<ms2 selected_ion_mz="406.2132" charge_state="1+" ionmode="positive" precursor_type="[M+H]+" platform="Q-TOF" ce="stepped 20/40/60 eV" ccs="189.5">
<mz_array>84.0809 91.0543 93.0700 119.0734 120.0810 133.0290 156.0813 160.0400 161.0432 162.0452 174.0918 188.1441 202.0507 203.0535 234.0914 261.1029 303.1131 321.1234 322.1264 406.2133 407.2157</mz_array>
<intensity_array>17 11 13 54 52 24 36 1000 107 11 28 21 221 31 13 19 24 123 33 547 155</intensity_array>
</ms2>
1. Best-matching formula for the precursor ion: C24H28N3O3+
2. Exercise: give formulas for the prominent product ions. 321.1234 C19H17N2O3+; 202.0507 C11H8NO3+; 160.0400 C9H6NO2+
3. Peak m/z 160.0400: C9H6NO2+
4. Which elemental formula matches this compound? C24H27N3O3
5. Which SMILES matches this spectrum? O=C(CCN1C(=O)c2ccccc2C1=O)NCc1ccc(CN2CCCCC2)cc1
